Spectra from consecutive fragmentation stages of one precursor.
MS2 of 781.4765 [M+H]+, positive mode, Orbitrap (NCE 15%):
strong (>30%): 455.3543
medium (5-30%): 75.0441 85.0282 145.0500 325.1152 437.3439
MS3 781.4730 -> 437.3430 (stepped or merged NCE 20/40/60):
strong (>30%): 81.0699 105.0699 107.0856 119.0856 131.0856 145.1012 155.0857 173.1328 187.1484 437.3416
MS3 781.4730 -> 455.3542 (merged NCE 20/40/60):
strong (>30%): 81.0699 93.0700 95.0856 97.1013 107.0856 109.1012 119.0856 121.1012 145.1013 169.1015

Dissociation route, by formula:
C42H69O13+ -(C12H24O11)-> C30H45O2+
C42H69O13+ -(C12H22O10)-> C30H47O3+
1. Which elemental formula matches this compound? C42H68O13
2. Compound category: Terpene glycosides
3. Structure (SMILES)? CC1OC(OC2CCC3(C)C(CCC4(C)C3C=CC35OCC6(CCC(C)(C)CC63)C(O)CC45C)C2(C)CO)C(O)C(OC2OC(CO)C(O)C(O)C2O)C1O
4. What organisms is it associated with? Bupleurum falcatum, Bupleurum chinense, Bupleurum marginatum, Bupleurum kaoi and others
